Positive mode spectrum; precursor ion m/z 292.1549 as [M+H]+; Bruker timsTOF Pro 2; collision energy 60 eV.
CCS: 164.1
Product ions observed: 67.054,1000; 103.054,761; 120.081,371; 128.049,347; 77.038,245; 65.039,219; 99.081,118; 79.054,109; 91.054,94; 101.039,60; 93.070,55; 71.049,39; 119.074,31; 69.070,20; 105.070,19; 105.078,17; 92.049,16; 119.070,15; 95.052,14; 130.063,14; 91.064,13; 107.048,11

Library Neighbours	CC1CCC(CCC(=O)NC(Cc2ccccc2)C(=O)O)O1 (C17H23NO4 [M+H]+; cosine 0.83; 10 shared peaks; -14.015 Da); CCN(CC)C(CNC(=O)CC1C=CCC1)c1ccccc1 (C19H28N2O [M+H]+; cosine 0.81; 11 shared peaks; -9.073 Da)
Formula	C16H21NO4
Smiles	COCC1(C(=O)NC(Cc2ccccc2)C(=O)O)CCC1
